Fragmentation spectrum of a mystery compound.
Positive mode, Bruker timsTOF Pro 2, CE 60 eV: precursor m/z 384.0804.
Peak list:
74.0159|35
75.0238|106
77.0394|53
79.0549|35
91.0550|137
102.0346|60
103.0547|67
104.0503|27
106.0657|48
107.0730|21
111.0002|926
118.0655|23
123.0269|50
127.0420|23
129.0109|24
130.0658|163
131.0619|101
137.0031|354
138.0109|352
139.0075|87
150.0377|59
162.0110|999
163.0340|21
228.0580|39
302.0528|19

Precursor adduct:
[M+H]+
Molecular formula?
C17H14ClN7S
Top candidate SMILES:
c1cc(C)ccc1-n1c(SCc2nnn[nH]2)nnc1-c1cccc(Cl)c1
